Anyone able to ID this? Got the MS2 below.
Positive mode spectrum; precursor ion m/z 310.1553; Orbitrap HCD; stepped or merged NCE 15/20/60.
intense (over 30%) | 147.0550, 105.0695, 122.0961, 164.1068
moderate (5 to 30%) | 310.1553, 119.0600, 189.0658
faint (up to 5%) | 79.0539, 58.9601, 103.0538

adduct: [M+H]+
formula: C18H19N3O2
smiles: O=C(CC1Nc2ccccc2NC1=O)NCCc1ccccc1
